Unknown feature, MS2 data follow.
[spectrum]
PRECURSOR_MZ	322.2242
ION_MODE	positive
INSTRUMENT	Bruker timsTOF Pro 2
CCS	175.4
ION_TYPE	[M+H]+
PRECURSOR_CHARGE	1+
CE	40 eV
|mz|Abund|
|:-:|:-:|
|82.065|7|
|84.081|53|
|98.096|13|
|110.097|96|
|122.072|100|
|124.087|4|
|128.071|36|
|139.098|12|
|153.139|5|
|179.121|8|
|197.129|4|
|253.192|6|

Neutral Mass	321.2165
Precursor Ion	C16H28N5O2+
Fragments	253.192 C14H25N2O2+, 139.098 C6H11N4+, 128.071 C6H10NO2+, 122.072 C6H8N3+, 110.097 C7H12N+, 98.096 C6H12N+, 84.081 C5H10N+, 82.065 C5H8N+
Diagnostic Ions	84.081 = tetrahydropyridinium (piperidine type)
Formula	C16H27N5O2
Rdbe	6
Groups	secondary amine, carbamate, piperidine
Smiles	CC(C)COC(=O)N1CCC(NC2CCCn3ncnc32)CC1
